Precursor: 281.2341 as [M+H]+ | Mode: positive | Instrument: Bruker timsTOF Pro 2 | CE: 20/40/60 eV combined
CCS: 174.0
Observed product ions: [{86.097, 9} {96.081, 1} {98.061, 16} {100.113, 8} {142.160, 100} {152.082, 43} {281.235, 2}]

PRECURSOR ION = C15H29N4O+
FORMULA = C15H28N4O
RDBE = 4
GROUPS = tertiary amine; aniline nitrogen; pyrrolidine
SMILES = CC(C)CN(Cc1nnc(N2CCCC2)o1)CC(C)C
